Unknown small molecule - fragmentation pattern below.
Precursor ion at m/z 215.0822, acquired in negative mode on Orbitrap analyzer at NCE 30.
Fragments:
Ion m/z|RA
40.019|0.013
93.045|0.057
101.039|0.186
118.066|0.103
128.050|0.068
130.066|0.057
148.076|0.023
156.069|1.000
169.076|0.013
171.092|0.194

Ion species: [M-H]-
Neutral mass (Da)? 216.0899
State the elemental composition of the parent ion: C12H11N2O2-
Determine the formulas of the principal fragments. 171.092 C11H11N2-; 156.069 C10H8N2-; 128.050 C9H6N-
What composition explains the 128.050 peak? C9H6N-
Losses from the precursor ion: CO2 (carbon dioxide) to 171.092
What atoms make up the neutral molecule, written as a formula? C12H12N2O2
What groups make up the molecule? carboxylic acid, benzene ring, pyrazole
Enter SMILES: Cc1nn(CC(=O)O)cc1-c1ccccc1
